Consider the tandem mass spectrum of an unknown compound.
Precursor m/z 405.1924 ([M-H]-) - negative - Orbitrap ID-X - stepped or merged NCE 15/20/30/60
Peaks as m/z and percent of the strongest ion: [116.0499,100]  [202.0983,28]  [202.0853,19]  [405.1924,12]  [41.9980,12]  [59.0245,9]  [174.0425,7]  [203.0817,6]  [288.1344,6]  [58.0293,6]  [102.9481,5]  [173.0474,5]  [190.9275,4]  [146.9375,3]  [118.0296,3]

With [M-H]- as the ion type, we get M = 405.1924 + 1.0073 = 406.1997.
52 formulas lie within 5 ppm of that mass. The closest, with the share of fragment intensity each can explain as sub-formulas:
C18H27ClN8O +0.1 ppm, 94%
C17H27N8O2P +0.5 ppm, 94%
C13H24F2N10O3 -1.0 ppm, 94%
C23H26N4O3 -2.0 ppm, 94%
Tie-break: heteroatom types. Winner C23H26N4O3 (-2.0 ppm, RDBE 13); runner-up C18H27ClN8O needs more element kinds.
Diagnostic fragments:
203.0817 C11H11N2O2-, loss of C12H14N2O
202.0983 C11H12N3O-, loss of C12H13NO2
116.0499 C8H6N-, loss of C15H19N3O3
59.0245 CH3N2O-, loss of C22H22N2O2
41.9980 CNO-, loss of C22H25N3O2; cyanate
Each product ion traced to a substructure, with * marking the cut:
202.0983 *NC(=O)NCCn1ccc2ccccc21
116.0499 *n1ccc2ccccc21
59.0245 *NC(=O)N*
Candidate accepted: CCOc1ccc(N2CC(NC(=O)NCCn3ccc4ccccc43)CC2=O)cc1, C23H26N4O3.
